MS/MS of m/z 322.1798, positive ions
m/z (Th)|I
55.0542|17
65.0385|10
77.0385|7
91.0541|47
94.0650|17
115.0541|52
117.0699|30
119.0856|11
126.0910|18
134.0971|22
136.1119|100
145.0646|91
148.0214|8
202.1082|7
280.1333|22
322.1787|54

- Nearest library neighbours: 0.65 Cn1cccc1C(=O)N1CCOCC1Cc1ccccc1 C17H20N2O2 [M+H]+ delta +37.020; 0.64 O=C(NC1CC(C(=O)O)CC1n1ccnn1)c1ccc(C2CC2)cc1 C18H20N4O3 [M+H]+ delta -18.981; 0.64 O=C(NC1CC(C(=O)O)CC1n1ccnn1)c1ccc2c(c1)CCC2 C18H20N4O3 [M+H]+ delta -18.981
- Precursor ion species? [M+H]+
- Elemental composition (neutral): C21H23NO2
- What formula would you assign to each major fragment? 280.1333 C18H18NO2+, 145.0646 C10H9O+, 136.1119 C9H14N+, 119.0856 C9H11+, 117.0699 C9H9+, 115.0541 C9H7+, 91.0541 C7H7+, 55.0542 C4H7+
- Instrument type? Orbitrap ID-X, MSn scans merged into one pseudo-MS2
- CE: merged NCE 20/30/40/60
